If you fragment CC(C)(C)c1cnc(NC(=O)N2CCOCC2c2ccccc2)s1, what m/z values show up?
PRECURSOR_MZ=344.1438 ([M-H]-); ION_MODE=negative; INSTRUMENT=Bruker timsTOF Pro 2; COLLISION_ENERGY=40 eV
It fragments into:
strong (>30%): 132.082 [C9H10N-]
medium (5-30%): 155.066 [C7H11N2S-] 130.066 [C9H8N-] 97.994 [C3H2N2S-]
